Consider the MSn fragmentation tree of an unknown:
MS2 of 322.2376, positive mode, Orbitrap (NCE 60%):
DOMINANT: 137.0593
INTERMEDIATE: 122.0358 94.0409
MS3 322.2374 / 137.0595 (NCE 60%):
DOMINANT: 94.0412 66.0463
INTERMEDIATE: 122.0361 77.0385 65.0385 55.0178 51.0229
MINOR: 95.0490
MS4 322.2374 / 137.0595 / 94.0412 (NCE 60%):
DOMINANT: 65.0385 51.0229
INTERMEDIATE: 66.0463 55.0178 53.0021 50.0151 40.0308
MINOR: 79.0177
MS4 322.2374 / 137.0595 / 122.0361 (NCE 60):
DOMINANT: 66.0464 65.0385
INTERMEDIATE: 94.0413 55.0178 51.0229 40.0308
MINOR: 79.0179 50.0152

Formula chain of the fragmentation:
C19H32NO3+, minus C11H23NO gives C8H9O2+, minus C2H3O gives C6H6O+
C19H32NO3+, minus C11H23NO gives C8H9O2+, minus CH3 gives C7H6O2+
Question: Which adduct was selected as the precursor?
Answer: [M+H]+
Question: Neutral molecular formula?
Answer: C19H31NO3
Question: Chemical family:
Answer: Benzenoids > Phenols
Question: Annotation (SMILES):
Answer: COc1cc(CNC(=O)CCCCCCCC(C)C)ccc1O
Question: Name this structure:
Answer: homodihydrocapsaicin
